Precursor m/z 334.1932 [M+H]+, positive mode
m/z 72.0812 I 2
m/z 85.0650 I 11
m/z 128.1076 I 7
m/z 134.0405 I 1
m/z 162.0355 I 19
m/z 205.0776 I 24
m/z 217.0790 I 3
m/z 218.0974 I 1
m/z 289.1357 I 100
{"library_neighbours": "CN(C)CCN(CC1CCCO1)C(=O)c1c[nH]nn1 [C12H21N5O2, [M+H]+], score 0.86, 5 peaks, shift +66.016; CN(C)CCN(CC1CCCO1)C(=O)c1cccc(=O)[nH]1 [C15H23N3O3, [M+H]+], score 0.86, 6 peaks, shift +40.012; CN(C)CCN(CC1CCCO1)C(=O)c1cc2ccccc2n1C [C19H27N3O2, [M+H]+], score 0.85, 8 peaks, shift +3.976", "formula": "C18H24FN3O2", "smiles": "CN(C)CCN(CC1CCCO1)C(=O)c1cc2c(F)cccc2[nH]1", "instrument": "Bruker timsTOF Pro 2", "collision_energy": "40 eV", "ccs": "182.1"}
